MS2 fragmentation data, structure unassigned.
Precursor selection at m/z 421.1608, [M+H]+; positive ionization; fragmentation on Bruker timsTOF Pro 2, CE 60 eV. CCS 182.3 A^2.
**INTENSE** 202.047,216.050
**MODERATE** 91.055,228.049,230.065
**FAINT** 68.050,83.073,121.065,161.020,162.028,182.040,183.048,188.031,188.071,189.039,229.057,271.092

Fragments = 230.065 C8H7F3N5+, 228.049 C8H5F3N5+, 216.050 C7H5F3N5+, 121.065 C8H9O+, 91.055 C7H7+
Formula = C19H19F3N6O2
Smiles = Cc1ccc(OCC(=O)N2CCN(c3cc(C(F)(F)F)nc4ncnn34)CC2)cc1
Name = 2-(4-methylphenoxy)-1-{4-[5-(trifluoromethyl)-[1,2,4]triazolo[1,5-a]pyrimidin-7-yl]piperazin-1-yl}ethan-1-one
